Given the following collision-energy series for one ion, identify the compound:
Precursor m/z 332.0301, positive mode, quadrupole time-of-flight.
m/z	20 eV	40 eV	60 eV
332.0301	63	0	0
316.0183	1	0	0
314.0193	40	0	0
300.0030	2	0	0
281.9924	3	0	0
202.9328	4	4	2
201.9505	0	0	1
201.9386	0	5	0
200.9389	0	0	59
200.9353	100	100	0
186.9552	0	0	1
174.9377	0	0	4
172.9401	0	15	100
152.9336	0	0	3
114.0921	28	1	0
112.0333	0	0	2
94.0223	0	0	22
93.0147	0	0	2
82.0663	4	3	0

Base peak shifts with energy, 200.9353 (C7H3BrFO+) first, then 172.9401 (C6H3BrF+) at the top of the ramp.
adduct: [M+H]+
formula: C13H15BrFNO3
smiles: COC1CC(CO)N(C(=O)c2ccc(F)cc2Br)C1
